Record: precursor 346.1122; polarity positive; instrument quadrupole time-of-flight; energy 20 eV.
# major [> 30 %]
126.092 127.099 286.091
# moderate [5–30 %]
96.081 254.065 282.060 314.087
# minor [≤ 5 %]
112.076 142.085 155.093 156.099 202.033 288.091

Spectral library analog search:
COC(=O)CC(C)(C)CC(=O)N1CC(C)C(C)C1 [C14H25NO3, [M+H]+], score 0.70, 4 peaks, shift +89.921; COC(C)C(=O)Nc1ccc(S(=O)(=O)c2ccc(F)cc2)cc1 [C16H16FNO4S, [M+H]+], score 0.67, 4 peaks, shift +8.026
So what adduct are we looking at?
[M+H]+
Which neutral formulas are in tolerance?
C15H20FNO5S (+0.9 ppm), C10H24ClN5O2S2 (-3.1 ppm), C11H20FNO10 (-6.4 ppm), C14H23Cl2F2NO2 (-7.1 ppm); 71 CHNOPSFCl formulas within 10 ppm
Formula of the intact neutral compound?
C15H20FNO5S
For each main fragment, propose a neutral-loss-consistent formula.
314.087 C14H17FNO4S+, 286.091 C13H17FNO3S+, 282.060 C13H13FNO3S+, 127.099 C7H13NO+, 126.092 C7H12NO+
Mass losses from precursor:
CH4O (methanol) to 314.087
How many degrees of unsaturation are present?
6
Title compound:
methyl 1-(3-fluorobenzenesulfonyl)-2-(methoxymethyl)piperidine-2-carboxylate
Any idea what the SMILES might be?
O(C)CC1(C(=O)OC)CCCCN1S(=O)(=O)c1cccc(F)c1
